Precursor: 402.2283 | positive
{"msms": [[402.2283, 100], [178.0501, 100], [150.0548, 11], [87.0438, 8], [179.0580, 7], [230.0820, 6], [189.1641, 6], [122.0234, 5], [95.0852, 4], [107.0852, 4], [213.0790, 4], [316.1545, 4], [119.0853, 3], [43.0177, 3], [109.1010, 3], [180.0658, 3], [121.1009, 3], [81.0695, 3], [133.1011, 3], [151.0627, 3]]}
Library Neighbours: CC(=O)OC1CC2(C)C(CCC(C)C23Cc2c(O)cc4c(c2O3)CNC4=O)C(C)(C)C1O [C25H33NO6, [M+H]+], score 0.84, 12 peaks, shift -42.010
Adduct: [M+H]+
Candidate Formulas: C16H37ClN3O4P (0.0 ppm), C19H27F4N5 (+1.9 ppm), C23H31NO5 (+2.0 ppm), C13H32FN7O4S (-2.6 ppm); 29 CHNOPSFCl formulas within 5 ppm
Formula: C23H31NO5
Fragments: 230.0820 C13H12NO3+; 179.0580 C9H9NO3+; 178.0501 C9H8NO3+; 150.0548 C8H8NO2+; 87.0438 C4H7O2+
Class: Organoheterocyclic compounds > Isoindoles and derivatives > Isoindolines
Name: Chartarlactam J
Smiles: CC1CCC2C(C)(C)C(O)C(O)CC2(C)C12Cc1c(O)cc3c(c1O2)CNC3=O
Main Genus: Stachybotrys
Instrument: Orbitrap ID-X
Collision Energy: stepped or merged NCE 20/45/60
